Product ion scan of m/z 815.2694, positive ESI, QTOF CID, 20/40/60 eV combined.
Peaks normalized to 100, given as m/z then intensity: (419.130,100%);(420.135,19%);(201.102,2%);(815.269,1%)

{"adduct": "[2M+Na]+", "neutral_mass": "396.1409", "formula": "C18H19F3N4O3"}
